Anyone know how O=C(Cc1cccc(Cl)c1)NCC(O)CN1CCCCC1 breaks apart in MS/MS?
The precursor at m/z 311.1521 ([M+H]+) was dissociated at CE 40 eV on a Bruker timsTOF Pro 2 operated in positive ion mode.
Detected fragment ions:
m/z 226.0631 intensiteit 25; m/z 142.1233 intensiteit 9; m/z 125.0157 intensiteit 42; m/z 124.1125 intensiteit 100
m/z 98.0966 intensiteit 16; m/z 96.0811 intensiteit 7
